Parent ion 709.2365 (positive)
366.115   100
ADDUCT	[2M+Na]+
NEUTRAL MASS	343.1242
FORMULA	C19H21NO3S
FRAGMENTS	366.115 C19H21NNaO3S+
INSTRUMENT	Bruker timsTOF Pro 2
COLLISION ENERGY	60 eV
CCS	261.8
